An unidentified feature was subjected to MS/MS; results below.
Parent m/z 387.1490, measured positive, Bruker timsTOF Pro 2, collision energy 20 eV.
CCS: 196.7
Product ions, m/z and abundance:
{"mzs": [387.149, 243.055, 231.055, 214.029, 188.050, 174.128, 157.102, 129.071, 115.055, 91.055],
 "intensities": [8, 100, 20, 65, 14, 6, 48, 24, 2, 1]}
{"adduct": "[M+H]+", "neutral_mass": "386.1413", "precursor_ion": "C19H23N4O3S+", "fragments": "231.055 C15H7N2O+; 174.128 C12H16N+; 157.102 C12H13+; 129.071 C10H9+", "formula": "C19H22N4O3S", "rdbe": "11", "groups": "sulfonamide; urea; benzene ring; pyridine", "smiles": "CNS(=O)(=O)c1ccc(NC(=O)N2CC3(CCC3)C2c2ccccc2)nc1"}
